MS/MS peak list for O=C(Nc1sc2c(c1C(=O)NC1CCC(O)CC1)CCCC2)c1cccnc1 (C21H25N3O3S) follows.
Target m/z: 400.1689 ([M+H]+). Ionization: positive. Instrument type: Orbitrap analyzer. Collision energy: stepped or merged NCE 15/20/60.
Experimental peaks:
peakList <- data.frame(mz_values = c(78.033, 79.021, 81.070, 96.044, 106.028, 116.107, 257.038, 285.069, 400.169),
  intensity_values = c(0.16, 0.04, 0.05, 0.09, 0.90, 0.17, 0.02, 1.00, 0.04))
